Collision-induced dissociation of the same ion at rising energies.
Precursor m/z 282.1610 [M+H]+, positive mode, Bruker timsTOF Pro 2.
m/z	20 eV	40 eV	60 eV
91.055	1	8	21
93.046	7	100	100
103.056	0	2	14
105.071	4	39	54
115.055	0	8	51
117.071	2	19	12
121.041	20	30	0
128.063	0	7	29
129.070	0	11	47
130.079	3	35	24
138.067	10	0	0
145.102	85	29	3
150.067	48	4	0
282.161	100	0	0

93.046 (C5H5N2+) becomes the base peak at high energy, while 282.161 (C17H20N3O+) holds that role at low energy.
1. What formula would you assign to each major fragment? 150.067 C7H8N3O+; 145.102 C11H13+; 138.067 C6H8N3O+; 130.079 C10H10+; 129.070 C10H9+; 128.063 C10H8+; 121.041 C6H5N2O+; 117.071 C9H9+
2. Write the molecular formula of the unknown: C17H19N3O
3. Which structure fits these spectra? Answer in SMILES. Cc1cnc(C(=O)N2CCC(c3ccccc3C)C2)cn1
